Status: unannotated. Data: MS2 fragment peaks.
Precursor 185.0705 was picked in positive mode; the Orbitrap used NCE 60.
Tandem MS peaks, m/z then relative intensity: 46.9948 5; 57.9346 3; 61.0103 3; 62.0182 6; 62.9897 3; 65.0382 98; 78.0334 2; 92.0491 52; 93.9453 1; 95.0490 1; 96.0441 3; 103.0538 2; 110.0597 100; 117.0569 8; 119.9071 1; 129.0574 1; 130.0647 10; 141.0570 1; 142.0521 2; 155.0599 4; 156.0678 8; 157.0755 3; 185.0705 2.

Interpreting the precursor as [M+H-H2O]+ gives M = 185.0705 + 17.0033, i.e. 202.0738 Da.
4 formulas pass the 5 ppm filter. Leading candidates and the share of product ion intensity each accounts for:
C11H10N2O2 -2.2 ppm, 92%
C6H10F4N2O +4.3 ppm, 0%
Checked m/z 110.0597 again - fits C6H8NO+ under C11H10N2O2, nothing fits under C6H10F4N2O.
Formula C11H10N2O2 matches the most product ion signal (-2.2 ppm, 8 rings plus double bonds).
Fragment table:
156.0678 C10H8N2+, loss of CHO
155.0599 C10H7N2+, loss of formaldehyde (CH2O)
110.0597 C6H8NO+, loss of C5HN
92.0491 C6H6N+, loss of C5H3NO
65.0382 C5H5+, loss of C6H4N2O
Candidate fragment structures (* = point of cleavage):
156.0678 *c1cccn1Cc1ccccn1
155.0599 *c1cccn1Cc1ccccn1
110.0597 *Cn1cccc1C(*)=O
92.0491 *Cc1ccccn1
Hit: 1-(pyridin-2-ylmethyl)-1H-pyrrole-2-carboxylic acid, C11H10N2O2, O=C(O)c1cccn1Cc1ccccn1
A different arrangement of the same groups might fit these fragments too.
